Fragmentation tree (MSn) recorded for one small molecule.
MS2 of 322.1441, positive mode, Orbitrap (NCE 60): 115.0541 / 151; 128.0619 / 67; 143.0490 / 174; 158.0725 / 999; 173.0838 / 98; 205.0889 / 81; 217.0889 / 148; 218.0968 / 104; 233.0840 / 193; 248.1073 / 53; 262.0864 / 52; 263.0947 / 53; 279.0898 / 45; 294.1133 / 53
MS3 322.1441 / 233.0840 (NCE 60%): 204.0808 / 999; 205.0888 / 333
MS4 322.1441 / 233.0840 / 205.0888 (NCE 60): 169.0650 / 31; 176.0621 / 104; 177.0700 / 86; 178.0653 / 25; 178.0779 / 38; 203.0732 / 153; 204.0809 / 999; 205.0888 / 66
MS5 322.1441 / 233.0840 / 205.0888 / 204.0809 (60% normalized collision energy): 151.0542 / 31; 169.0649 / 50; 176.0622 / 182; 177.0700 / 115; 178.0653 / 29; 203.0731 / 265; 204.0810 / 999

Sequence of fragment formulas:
C20H20NO3+, minus C4H9O2 gives C16H11NO+, minus CO gives C15H11N+, minus H gives C15H10N+
ADDUCT	[M+H]+
FORMULA	C20H19NO3
NAME	CDC25B-IN-1
SMILES	CCOC(=O)c1cccc(Nc2cc(OC)cc3ccccc23)c1
